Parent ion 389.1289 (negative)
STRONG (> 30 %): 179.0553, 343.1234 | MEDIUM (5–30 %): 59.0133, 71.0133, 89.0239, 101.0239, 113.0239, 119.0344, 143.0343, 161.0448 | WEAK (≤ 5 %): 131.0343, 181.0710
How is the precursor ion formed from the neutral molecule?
[M+HCOO]-
Q: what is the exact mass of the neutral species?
344.1319
What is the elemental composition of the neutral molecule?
C12H24O11
Which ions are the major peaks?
343.1234 C12H23O11-; 179.0553 C6H11O6-; 89.0239 C3H5O3-
Which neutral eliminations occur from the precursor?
CH2O2 (formic acid from the adduct) to 343.1234
double_bond_equivalents:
1
Superclass/class:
Lipids and lipid-like molecules > Fatty Acyls > Fatty acyl glycosides
Natural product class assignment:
Carbohydrates; Saccharides; Disaccharides
In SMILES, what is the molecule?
OCC(O)C(O)C(OC1OC(CO)C(O)C(O)C1O)C(O)CO
Documented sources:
Helianthus annuus
Instrument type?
Orbitrap ID-X
Which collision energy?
NCE 20%
